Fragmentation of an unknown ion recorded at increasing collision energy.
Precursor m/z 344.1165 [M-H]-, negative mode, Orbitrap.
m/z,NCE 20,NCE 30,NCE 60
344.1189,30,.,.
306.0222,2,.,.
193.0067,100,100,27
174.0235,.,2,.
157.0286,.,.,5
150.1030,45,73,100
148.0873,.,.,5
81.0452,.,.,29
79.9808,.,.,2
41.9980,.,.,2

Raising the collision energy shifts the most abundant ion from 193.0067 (C10H6ClO2-) to 150.1030 (C8H12N3-).
FRAGMENTS	193.0067 C10H6ClO2-, 150.1030 C8H12N3-, 81.0452 C4H5N2-
FORMULA	C18H20ClN3O2
SMILES	O=C(Cc1cc(Cl)cc2c1OCC2)N1CCCC(c2ccn[nH]2)C1
